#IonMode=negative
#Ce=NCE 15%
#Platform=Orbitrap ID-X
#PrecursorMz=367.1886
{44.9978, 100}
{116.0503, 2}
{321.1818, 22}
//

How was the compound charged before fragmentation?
[M+HCOO]-
Determine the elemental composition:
C17H26N2O4
Can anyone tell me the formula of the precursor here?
C18H27N2O6-
2D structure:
COCC(O)CN(CCO)CC(O)Cn1ccc2ccccc21
What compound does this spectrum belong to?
1-[(2-HYDROXY-3-METHOXYPROPYL)(2-HYDROXYETHYL)AMINO]-3-(1H-INDOL-1-YL)PROPAN-2-OL
